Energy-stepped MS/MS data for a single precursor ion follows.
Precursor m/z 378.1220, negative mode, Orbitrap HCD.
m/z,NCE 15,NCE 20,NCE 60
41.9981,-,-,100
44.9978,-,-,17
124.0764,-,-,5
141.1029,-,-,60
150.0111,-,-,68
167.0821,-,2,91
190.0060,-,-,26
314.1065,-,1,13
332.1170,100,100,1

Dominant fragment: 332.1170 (C17H19ClN3O2-) at low energy, 41.9981 (CNO-) at high energy.
1. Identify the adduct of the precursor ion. [M+HCOO]-
2. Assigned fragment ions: 332.1170 C17H19ClN3O2-, 314.1065 C17H17ClN3O-, 190.0060 C10H5ClNO-, 167.0821 C8H11N2O2-, 150.0111 C8H5ClN-, 141.1029 C7H13N2O-, 41.9981 CNO-
3. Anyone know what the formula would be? C17H20ClN3O2
4. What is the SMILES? NC(=O)C1(NC(=O)Cn2ccc3ccc(Cl)cc32)CCCCC1
